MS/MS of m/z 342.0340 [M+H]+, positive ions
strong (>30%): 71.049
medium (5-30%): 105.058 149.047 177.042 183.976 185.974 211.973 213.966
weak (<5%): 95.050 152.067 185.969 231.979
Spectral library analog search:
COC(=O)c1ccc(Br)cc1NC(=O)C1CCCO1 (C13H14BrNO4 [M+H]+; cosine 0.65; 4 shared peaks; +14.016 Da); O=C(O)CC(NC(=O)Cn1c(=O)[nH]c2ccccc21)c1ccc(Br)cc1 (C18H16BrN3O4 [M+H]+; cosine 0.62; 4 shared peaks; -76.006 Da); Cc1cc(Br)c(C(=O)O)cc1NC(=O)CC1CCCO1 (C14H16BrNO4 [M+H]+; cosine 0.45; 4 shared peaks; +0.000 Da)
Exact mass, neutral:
341.0263
What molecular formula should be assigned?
C14H16BrNO4
The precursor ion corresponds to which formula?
C14H17BrNO4+
Present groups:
carboxylic acid; amide; benzene ring; aryl bromide
Proposed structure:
OC(=O)c1cc(Br)cc(NC(=O)CC2CCCO2)c1C
MS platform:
Bruker timsTOF Pro 2
CE:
40 eV
CCS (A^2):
173.7
